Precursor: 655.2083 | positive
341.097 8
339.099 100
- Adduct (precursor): [2M+Na]+
- Based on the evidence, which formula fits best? C13H20N2O5S
- MS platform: Bruker timsTOF Pro 2
- Which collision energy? 20 eV
- Collision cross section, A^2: 239.0
